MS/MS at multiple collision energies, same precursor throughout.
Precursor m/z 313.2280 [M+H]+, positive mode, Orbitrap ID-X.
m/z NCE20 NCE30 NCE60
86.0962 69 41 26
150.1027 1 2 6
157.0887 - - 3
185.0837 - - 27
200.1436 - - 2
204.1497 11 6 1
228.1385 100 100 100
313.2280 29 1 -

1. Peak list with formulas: 228.1385 C15H18NO+; 185.0837 C12H11NO+; 86.0962 C5H12N+
2. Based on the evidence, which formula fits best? C20H28N2O
3. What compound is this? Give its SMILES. CCCCc1ccc2[nH]c(C)c(CN3CCCCC3)c(=O)c2c1
